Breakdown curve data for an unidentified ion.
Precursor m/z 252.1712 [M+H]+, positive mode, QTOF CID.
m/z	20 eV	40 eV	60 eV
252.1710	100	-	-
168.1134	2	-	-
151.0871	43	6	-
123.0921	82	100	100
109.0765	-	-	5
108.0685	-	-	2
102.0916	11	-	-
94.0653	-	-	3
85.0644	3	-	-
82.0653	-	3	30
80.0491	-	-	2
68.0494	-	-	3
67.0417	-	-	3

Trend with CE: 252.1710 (C13H22N3O2+) dominant early, 123.0921 (C7H11N2+) dominant late.
Major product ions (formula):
151.0871 C8H11N2O+; 123.0921 C7H11N2+; 102.0916 C5H12NO+; 82.0653 C5H8N+
Neutral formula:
C13H21N3O2
Annotated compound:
N-[(oxolan-2-yl)methyl]-2-(1,3,5-trimethyl-1H-pyrazol-4-yl)acetamide
Inferred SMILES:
Cc1nn(C)c(C)c1CC(=O)NCC1CCCO1
